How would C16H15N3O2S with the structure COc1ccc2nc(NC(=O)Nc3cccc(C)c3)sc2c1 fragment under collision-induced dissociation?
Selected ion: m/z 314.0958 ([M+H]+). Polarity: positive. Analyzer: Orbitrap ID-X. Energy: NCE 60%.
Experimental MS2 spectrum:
207.0222,8 (C9H7N2O2S+)
191.9986,3 (C8H4N2O2S+)
181.0427,100 (C8H9N2OS+)
166.0193,97 (C7H6N2OS+)
154.0318,3
150.0242,4 (C7H6N2S+)
139.0209,3
138.0243,9 (C6H6N2S+)
108.0804,4 (C7H10N+)
